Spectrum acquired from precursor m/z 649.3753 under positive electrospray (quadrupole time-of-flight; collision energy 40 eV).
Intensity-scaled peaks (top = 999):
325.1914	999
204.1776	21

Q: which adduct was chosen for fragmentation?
[2M+H]+
Anyone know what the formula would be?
C20H24N2O2
Inferred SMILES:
Cc1ccc(CCC2CCN(C(=O)c3ccc(O)nc3)CC2)cc1
